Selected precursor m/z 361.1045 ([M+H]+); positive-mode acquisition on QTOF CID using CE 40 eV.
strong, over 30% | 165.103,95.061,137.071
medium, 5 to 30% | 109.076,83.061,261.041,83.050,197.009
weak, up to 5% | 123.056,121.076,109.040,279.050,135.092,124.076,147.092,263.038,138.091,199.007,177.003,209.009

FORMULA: C15H16ClF3N4O
FRAGMENTS: 261.041 C11H9ClF3N2+; 197.009 C6H5ClF3N2+; 165.103 C9H13N2O+; 137.071 C7H9N2O+; 109.076 C6H9N2+; 95.061 C5H7N2+; 83.061 C4H7N2+; 83.050 C5H7O+
SMILES: Cn1cc(C2OCCCC2Nc2ncc(C(F)(F)F)cc2Cl)cn1
